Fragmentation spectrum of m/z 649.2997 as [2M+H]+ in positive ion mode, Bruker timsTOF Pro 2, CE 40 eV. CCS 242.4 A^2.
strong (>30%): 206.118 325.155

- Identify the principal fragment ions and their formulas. 325.155 C19H21N2O3+; 206.118 C12H16NO2+
- Provide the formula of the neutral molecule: C19H20N2O3
- Structure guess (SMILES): N#Cc1cccc(OCc2ccoc2C(=O)N2CCCCCC2)c1
